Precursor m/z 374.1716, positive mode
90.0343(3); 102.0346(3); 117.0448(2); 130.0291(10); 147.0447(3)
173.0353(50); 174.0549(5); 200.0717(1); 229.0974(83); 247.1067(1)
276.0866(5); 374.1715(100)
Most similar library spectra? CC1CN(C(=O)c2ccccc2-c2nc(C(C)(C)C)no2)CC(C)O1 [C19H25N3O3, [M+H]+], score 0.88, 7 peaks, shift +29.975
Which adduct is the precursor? [M+H]+
Provide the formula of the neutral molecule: C19H23N3O5
Fragment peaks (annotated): 229.0974 C13H13N2O2+, 174.0549 C10H8NO2+, 173.0353 C9H5N2O2+, 130.0291 C8H4NO+, 90.0343 C6H4N+
Determine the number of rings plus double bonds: 10
Give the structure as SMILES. CC(C)(C)c1noc(-c2ccccc2C(=O)N2CCOC(CC(=O)O)C2)n1
MS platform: Bruker timsTOF Pro 2
Which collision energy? 20/40/60 eV combined
Collision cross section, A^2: 184.6
